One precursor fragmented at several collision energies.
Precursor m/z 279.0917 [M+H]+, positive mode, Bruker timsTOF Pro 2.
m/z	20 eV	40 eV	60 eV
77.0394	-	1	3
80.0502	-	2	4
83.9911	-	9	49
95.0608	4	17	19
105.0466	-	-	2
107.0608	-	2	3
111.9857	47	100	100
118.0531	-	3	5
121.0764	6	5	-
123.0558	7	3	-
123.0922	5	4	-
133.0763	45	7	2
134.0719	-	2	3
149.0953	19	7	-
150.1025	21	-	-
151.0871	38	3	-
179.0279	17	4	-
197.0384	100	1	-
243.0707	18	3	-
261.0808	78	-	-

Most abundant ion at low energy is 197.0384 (C8H9N2O2S+); at high energy it is 111.9857 (C4H2NOS+).
{"fragments": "261.0808 C12H13N4OS+, 243.0707 C12H11N4S+, 197.0384 C8H9N2O2S+, 179.0279 C8H7N2OS+, 151.0871 C8H11N2O+, 150.1025 C8H12N3+, 133.0763 C8H9N2+, 111.9857 C4H2NOS+", "formula": "C12H14N4O2S", "smiles": "Cn1cc(C2OCCC2NC(=O)c2cscn2)cn1", "name": "N-[(2R,3S)-2-(1-methyl-1H-pyrazol-4-yl)oxolan-3-yl]-1,3-thiazole-4-carboxamide"}
